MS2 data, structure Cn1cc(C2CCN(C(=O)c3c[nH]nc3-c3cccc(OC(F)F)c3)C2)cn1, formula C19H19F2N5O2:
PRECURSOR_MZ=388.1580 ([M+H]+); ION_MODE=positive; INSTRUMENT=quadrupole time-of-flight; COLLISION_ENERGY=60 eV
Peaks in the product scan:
{114.034, 0.677} / {141.046, 0.874} / {169.041, 0.621} / {170.051, 0.627} / {187.051, 0.821} <C10H7N2O2+> /
{195.092, 0.380} / {237.047, 1.000} <C11H7F2N2O2+> / {259.098, 0.297}
